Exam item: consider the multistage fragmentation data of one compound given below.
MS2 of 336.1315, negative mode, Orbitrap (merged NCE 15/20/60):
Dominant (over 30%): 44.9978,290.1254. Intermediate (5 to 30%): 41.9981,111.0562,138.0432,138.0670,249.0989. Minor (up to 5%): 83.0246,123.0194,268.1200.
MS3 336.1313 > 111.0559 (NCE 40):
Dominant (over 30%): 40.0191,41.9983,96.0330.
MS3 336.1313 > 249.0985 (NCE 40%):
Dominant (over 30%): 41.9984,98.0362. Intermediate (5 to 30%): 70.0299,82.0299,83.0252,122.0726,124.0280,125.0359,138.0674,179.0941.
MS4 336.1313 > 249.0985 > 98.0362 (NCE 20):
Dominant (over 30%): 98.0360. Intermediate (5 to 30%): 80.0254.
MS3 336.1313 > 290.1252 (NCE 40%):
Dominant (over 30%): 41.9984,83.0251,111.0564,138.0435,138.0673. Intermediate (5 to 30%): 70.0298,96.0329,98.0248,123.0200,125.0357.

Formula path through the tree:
C14H18N5O5- -(C9H11N3O4)-> C5H7N2O-
C14H18N5O5- -(C3H5NO2)-> C11H13N4O3- -(C8H9NO2)-> C3H4N3O-
C14H18N5O5- -(CH2O2)-> C13H16N5O3-
Adduct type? [M+HCOO]-
Anyone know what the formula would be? C13H17N5O3
Compound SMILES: Cc1noc(C)c1NC(=O)Cn1nc2n(c1=O)CCCC2
